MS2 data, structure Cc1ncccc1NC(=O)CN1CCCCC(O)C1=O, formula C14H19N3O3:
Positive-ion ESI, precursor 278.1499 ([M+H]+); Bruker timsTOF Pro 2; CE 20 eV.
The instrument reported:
109.0764|36 C6H9N2+;114.0919|25 C6H12NO+;142.0868|77 C7H12NO2+;170.0817|96 C8H12NO3+;278.1505|100 C14H20N3O3+
